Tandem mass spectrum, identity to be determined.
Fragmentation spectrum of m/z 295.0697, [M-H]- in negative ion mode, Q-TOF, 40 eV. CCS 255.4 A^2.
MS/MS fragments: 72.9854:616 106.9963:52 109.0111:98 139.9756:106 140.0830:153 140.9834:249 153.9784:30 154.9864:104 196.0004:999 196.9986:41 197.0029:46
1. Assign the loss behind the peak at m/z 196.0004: C5H9NO
2. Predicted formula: C12H16N4OS2
3. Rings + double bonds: 7
4. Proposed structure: CCC(C)NC(=O)Nc1nc(-c2sccc2C)ns1
